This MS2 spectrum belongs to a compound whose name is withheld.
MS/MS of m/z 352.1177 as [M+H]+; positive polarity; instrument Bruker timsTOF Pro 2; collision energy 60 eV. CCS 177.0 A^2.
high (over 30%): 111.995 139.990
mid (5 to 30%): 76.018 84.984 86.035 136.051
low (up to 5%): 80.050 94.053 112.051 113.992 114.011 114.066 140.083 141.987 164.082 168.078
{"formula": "C15H18ClN5O3", "smiles": "CCn1c(C2CC(OC)CN2C(=O)c2ccncc2Cl)n[nH]c1=O"}
